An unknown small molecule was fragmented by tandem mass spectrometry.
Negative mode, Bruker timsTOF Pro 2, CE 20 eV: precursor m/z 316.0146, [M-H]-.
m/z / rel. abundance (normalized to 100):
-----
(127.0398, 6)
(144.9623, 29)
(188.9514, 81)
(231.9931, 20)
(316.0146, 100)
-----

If [M-H]- is correct, the neutral compound is 316.0146 + 1.0073 = 317.0219 Da.
My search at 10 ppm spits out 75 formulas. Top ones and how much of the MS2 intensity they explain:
C12H13ClNO5P -0.3 ppm, 100%
C8H12FNO9S +0.6 ppm, 100%
C13H13Cl2NO4 -0.9 ppm, 100%
C7H14Cl2N5O3P +2.4 ppm, 100%
C7H10F3N5O2S2 -2.9 ppm, 100%
Fragment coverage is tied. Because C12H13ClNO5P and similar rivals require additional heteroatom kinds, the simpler C13H13Cl2NO4 is chosen (-0.9 ppm; RDBE 7).
How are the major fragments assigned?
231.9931 C9H8Cl2NO2-, loss of C4H4O2
144.9623 C6H3Cl2-, loss of C7H9NO4
127.0398 C6H7O3-, loss of C7H5Cl2NO
Matched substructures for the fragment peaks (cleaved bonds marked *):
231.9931 *OCCN(*)C(=O)c1cccc(Cl)c1Cl
144.9623 *c1cccc(Cl)c1Cl
127.0398 *CCOC(C*)CC(=O)O
Structure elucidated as O=C(O)CC1CN(C(=O)c2cccc(Cl)c2Cl)CCO1; its formula is C13H13Cl2NO4.
